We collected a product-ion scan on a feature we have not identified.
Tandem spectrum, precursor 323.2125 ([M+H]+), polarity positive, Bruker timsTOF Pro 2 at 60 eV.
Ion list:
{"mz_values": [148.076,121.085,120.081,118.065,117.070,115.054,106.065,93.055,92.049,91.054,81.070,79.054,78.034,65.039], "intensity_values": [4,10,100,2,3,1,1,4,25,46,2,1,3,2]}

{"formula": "C21H26N2O", "smiles": "O=C(CCCc1ccccn1)NC1(Cc2ccccc2)CCCC1"}
